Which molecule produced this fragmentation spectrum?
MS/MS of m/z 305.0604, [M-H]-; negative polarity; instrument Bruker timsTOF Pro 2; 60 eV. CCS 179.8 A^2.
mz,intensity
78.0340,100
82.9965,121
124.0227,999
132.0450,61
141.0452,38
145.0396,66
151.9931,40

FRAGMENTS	132.0450 C8H6NO-; 124.0227 C6H6NS-; 78.0340 C5H4N-
FORMULA	C14H14N2O4S
RDBE	9
GROUPS	carboxylic acid; amide; furan; thiazole
SMILES	OC(=O)c1oc(CNC(=O)c2csc(C3CC3)n2)cc1C
NAME	5-{[(2-cyclopropyl-1,3-thiazol-4-yl)formamido]methyl}-3-methylfuran-2-carboxylic acid
